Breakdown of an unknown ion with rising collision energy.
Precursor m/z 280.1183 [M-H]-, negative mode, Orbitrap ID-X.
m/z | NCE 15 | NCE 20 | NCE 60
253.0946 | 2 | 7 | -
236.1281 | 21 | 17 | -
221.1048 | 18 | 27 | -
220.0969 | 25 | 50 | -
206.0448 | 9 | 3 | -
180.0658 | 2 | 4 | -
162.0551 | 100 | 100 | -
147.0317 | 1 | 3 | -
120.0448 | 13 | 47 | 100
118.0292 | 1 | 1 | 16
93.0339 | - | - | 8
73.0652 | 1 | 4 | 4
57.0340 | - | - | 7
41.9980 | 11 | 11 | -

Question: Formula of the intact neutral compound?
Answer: C14H19NO5
Question: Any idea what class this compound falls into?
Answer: Organic acids and derivatives / Carboxylic acids and derivatives
Question: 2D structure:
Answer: COc1ccccc1C(NC(=O)OC(C)(C)C)C(=O)O
